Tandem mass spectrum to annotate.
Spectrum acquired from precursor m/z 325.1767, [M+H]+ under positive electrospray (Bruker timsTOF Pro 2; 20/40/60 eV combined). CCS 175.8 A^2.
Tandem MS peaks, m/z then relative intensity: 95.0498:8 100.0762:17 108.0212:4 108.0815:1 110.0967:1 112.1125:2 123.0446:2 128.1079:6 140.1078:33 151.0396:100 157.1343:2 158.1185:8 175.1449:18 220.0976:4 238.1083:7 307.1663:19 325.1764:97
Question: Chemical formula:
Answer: C16H24N2O5
Question: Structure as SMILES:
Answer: COc1ccc(C(=O)NCC(C)(O)CN2CCOCC2)c(O)c1
Question: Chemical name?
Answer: 2-hydroxy-N-[2-hydroxy-2-methyl-3-(morpholin-4-yl)propyl]-4-methoxybenzamide
